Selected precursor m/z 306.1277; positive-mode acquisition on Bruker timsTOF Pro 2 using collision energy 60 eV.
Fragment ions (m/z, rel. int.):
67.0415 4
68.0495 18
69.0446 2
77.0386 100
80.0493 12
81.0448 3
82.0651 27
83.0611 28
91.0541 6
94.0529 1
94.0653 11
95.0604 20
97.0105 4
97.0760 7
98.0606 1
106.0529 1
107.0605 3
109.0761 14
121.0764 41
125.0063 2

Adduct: [M+H]+
Neutral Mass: 305.1198
Precursor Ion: C15H20N3O2S+
Fragments: 121.0764 C7H9N2+; 83.0611 C4H7N2+; 77.0386 C6H5+
Diagnostic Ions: 77.0386 = phenyl
Formula: C15H19N3O2S
Rdbe: 8
Groups: tertiary amine, benzene ring, pyrazole
Smiles: C1C(n2cc(C)cn2)CN1CCS(=O)(=O)c1ccccc1
